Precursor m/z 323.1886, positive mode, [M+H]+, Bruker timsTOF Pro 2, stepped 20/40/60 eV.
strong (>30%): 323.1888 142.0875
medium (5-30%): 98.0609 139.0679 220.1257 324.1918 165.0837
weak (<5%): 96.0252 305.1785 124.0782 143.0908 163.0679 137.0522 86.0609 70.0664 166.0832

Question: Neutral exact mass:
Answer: 322.1805
Question: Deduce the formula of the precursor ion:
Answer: C16H24FN4O2+
Question: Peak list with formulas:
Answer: 142.0875 C7H12NO2+, 139.0679 C7H8FN2+, 98.0609 C5H8NO+
Question: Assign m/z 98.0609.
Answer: C5H8NO+
Question: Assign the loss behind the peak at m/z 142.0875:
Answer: C9H12FN3
Question: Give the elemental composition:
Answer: C16H23FN4O2
Question: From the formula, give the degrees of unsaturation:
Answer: 7
Question: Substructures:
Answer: lactam, alcohol, tertiary amine, pyridine, piperazine, aryl fluoride
Question: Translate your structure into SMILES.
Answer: O=C1CCCN1CC(O)CN1CCN(c2ccc(F)cn2)CC1
